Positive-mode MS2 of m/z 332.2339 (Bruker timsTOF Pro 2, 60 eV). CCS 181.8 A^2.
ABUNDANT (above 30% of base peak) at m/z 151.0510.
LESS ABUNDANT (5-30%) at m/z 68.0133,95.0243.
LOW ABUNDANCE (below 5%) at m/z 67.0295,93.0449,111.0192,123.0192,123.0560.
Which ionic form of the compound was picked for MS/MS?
[M+H]+
Formula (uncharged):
C19H29N3O2
Putative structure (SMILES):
O=C(c1cc2n(n1)CCCO2)N1CCCCCC1C1CCCCC1
